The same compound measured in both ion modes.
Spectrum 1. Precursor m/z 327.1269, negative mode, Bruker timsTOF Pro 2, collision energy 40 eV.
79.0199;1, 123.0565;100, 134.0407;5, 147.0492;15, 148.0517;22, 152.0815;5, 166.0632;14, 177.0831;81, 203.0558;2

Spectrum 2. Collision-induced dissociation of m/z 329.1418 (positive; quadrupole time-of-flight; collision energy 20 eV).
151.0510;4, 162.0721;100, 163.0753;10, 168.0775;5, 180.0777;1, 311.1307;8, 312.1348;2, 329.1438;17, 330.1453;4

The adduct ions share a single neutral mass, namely 328.1342 from 327.1269 as [M-H]-; 328.1345 from 329.1418 as [M+H]+.
{"formula": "C17H17FN4O2", "fragments": "from the [M-H]- precursor, 177.0831 C10H10FN2-, 166.0632 C7H8N3O2-, 148.0517 C7H6N3O-, 147.0492 C9H6FN-, 123.0565 C6H7N2O-", "smiles": "Cc1n[nH]c(=O)c(C(=O)NCCc2c[nH]c3ccc(F)cc23)c1C"}
